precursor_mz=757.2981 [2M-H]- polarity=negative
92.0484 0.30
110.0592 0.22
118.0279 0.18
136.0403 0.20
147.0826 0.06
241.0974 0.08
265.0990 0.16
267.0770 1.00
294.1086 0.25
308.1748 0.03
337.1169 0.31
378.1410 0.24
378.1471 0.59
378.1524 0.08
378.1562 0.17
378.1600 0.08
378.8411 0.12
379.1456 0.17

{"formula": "C21H21N3O4", "smiles": "c1c(NC(=O)c2cccc(NC(=O)Cc3c(C)noc3C)c2)cccc1OC", "instrument": "Bruker timsTOF Pro 2", "collision_energy": "60 eV", "ccs": "273.2"}
